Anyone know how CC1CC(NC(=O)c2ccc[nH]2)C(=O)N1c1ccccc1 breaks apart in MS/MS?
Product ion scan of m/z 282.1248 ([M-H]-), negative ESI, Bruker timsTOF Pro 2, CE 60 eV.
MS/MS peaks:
66.0352 : 17 "C4H4N-"
91.0315 : 18 "C5H3N2-"
92.0510 : 100 "C6H6N-"
109.0410 : 3 "C5H5N2O-"
130.0525 : 3 "C8H6N2-"
135.0565 : 4 "C7H7N2O-"
